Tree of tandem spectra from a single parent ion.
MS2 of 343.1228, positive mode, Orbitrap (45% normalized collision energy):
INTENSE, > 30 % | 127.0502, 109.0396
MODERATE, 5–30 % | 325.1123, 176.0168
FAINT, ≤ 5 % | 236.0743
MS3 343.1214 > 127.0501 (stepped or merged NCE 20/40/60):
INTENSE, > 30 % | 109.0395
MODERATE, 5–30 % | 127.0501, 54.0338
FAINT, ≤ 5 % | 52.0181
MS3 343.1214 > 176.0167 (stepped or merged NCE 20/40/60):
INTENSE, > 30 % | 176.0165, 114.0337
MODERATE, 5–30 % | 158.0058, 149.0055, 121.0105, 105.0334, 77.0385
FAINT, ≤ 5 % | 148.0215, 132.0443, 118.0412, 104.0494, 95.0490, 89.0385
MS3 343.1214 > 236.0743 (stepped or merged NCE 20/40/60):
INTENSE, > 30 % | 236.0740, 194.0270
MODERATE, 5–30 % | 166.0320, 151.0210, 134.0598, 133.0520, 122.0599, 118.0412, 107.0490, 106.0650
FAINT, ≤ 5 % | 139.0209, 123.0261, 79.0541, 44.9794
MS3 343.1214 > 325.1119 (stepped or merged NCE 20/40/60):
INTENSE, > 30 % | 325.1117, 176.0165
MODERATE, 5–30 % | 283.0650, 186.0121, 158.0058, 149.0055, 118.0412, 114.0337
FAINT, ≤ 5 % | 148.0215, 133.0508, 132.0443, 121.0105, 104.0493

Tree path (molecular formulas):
C17H19N4O2S+ -(C8H13N3O)-> C9H6NOS+
C17H19N4O2S+ -(H2O)-> C17H17N4OS+
Q: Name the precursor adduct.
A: [M+H]+
Q: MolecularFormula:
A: C17H18N4O2S
Q: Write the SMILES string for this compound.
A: CCCOc1ccc(-c2csc(NC(=O)c3ccn(C)n3)n2)cc1
